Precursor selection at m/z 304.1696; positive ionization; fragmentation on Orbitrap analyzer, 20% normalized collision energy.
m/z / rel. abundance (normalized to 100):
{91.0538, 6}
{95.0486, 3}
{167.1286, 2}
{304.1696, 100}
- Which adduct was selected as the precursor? [M+H]+
- Calc. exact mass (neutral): 303.1623
- Formula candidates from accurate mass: C21H21NO (0.0 ppm), C11H19F2N7O (+1.3 ppm), C13H25N3O3S (+2.2 ppm), C18H22FNO2 (-3.7 ppm), C9H24F2N5O2P (-4.1 ppm); 10 CHNOPSFCl formulas within 5 ppm
- What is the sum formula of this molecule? C21H21NO
- Top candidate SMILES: CC1(C)CCC(=O)c2c1n(Cc1ccccc1)c1ccccc21
- Which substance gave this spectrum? 9-benzyl-1,1-dimethyl-1,2,3,9-tetrahydro-4H-carbazol-4-one
